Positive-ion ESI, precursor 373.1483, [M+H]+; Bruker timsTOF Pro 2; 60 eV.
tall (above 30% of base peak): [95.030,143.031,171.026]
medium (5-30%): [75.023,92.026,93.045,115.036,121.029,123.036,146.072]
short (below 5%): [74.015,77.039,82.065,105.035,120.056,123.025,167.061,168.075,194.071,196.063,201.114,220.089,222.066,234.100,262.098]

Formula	C19H18F2N4O2
Diagnostic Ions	77.039 = phenyl
Groups	amide, benzene ring, pyridine, piperidine
Smiles	O=C(c1cccc(OC(F)F)c1)N1CCC(c2nnc3ccccn23)CC1
